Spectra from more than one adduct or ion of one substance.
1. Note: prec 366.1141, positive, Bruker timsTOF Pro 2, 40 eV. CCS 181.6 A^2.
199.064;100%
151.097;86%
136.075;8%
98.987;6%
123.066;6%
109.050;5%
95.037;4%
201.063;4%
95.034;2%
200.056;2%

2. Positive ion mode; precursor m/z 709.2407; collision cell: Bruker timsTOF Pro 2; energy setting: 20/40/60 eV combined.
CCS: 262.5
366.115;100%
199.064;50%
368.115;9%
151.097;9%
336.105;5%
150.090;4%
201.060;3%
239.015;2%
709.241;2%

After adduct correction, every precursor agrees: 343.1249 from 366.1141 as [M+Na]+; 343.1257 from 709.2407 as [2M+Na]+.
Write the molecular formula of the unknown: C16H22FNO4S
Major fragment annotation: from the [2M+Na]+ precursor, 366.115 C16H22FNNaO4S+; 150.090 C7H13NNaO+
Top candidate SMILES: CC(C(=O)NC(C)(C)C)S(=O)Cc1cc(F)cc2c1OCOC2
Putative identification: N-tert-butyl-2-[(6-fluoro-2,4-dihydro-1,3-benzodioxin-8-yl)methanesulfinyl]propanamide
